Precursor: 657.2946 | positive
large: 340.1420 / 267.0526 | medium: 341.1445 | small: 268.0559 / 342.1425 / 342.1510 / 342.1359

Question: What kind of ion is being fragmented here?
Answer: [2M+Na]+
Question: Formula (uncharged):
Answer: C12H23N5O3S
Question: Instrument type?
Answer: Bruker timsTOF Pro 2
Question: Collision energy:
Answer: stepped 20/40/60 eV
Question: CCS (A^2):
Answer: 232.9
